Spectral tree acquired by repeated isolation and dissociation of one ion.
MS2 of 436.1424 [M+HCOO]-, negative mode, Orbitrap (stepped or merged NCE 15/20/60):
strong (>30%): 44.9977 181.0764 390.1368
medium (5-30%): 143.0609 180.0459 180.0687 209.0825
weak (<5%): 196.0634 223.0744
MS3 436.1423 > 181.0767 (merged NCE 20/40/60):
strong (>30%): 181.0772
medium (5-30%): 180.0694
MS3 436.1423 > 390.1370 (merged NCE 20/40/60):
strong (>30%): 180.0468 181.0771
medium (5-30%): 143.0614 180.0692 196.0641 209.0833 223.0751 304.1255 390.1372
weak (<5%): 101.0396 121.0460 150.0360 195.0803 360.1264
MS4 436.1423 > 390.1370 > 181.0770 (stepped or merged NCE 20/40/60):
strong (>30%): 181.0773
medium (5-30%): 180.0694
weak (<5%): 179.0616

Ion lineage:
C22H19FN5O4- -(CH2O2)-> C21H17FN5O2-
formula: C21H18FN5O2
smiles: Cc1c(C(=O)NC(CO)c2ccc(F)cc2)nnn1-c1cccc2cnccc12
